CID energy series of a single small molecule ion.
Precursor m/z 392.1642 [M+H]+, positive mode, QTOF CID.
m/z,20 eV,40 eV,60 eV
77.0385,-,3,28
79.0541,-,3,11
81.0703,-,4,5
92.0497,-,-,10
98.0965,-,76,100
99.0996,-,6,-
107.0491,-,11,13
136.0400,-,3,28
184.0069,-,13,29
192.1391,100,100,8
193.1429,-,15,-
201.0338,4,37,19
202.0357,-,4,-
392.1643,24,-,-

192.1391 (C12H18NO+) dominates at low energy and 98.0965 (C6H12N+) at high energy.
Fragments: 192.1391 C12H18NO+, 184.0069 C7H6NO3S+, 107.0491 C7H7O+, 98.0965 C6H12N+, 79.0541 C6H7+, 77.0385 C6H5+
Formula: C19H25N3O4S
Smiles: Cc1[nH]c(C(=O)N2CCC(COc3ccccc3)CC2)c(C)c1S(N)(=O)=O
